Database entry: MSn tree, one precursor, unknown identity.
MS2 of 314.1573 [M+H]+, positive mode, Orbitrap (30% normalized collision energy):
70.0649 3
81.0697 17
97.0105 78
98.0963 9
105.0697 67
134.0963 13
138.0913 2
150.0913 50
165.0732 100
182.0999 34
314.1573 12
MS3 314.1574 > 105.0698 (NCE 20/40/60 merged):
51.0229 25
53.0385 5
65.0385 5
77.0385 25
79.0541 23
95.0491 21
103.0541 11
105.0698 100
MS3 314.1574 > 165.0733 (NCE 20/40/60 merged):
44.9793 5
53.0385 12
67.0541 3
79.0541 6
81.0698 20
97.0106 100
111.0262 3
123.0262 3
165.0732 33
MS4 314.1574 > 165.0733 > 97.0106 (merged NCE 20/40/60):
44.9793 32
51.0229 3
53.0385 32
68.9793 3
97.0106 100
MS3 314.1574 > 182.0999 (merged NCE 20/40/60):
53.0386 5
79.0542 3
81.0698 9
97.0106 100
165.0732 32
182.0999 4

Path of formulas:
C19H24NOS+ -(C11H15NOS)-> C8H9+
C19H24NOS+ -(C9H11NO)-> C10H13S+ -(C5H8)-> C5H5S+
C19H24NOS+ -(C9H8O)-> C10H16NS+
Formula: C19H23NOS
Smiles: Cc1cccc(CC(=O)NCC2(c3ccsc3)CCCC2)c1
